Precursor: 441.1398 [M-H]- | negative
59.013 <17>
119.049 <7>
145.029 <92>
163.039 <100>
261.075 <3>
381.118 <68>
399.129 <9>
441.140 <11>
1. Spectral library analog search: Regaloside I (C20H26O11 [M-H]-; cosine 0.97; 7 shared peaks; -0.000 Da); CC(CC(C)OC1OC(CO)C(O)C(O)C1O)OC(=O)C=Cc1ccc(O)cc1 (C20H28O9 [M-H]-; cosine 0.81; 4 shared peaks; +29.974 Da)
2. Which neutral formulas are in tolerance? C15H27ClN4O9 (+1.0 ppm), C20H26O11 (-1.0 ppm), C12H24FN8O7P (-4.3 ppm); 121 CHNOPSFCl formulas within 5 ppm
3. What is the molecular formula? C20H26O11
4. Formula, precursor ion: C20H25O11-
5. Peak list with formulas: 399.129 C18H23O10-, 381.118 C18H21O9-, 261.075 C14H13O5-, 163.039 C9H7O3-, 145.029 C9H5O2-, 119.049 C8H7O-, 59.013 C2H3O2-
6. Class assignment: Glycerolipids
7. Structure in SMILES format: CC(=O)OCC(COC(=O)C=Cc1ccc(O)cc1)OC1OC(CO)C(O)C(O)C1O
8. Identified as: Regaloside B
9. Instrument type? Orbitrap ID-X
10. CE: NCE 30
